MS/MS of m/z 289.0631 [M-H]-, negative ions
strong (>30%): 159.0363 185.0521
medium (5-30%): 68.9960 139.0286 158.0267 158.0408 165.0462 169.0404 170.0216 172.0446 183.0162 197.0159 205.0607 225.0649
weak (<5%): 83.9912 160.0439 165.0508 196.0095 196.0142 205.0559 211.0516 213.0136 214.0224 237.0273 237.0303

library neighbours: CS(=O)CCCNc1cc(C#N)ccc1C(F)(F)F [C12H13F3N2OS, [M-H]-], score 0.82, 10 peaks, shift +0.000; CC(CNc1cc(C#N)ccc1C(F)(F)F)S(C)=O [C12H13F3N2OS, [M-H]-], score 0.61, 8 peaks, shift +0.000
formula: C12H13F3N2OS
fragments: 185.0521 C11H6FN2-; 172.0446 C10H5FN2-; 159.0363 C9H4FN2-
smiles: CS(=O)CCCNc1ccc(C(F)(F)F)c(C#N)c1
instrument: Bruker timsTOF Pro 2
collision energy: 40 eV
ccs: 157.9
